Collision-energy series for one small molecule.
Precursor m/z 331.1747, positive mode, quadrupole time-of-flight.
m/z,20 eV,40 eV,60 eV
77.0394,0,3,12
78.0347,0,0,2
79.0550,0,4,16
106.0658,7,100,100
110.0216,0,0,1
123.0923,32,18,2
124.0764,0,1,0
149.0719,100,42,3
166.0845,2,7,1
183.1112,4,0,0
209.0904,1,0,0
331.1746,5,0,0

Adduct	[M+H]+
Fragments	149.0719 C8H9N2O+
Formula	C15H21F3N4O
Name	3-[(3-methylpyridin-2-yl)methyl]-1-[1-(2,2,2-trifluoroethyl)piperidin-4-yl]urea
Smiles	C(=O)(NCc1ncccc1C)NC1CCN(CC(F)(F)F)CC1
